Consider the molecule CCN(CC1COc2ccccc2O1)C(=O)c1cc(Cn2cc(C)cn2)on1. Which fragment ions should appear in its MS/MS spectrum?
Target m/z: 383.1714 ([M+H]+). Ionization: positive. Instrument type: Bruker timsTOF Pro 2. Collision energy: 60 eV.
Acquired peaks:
- major [over 30%]: 91.0548	121.0290	147.0446
- moderate [5 to 30%]: 77.0394	119.0499
- minor [up to 5%]: 81.0347	86.0609	95.0607	103.0548	109.0294	135.0447	149.0604
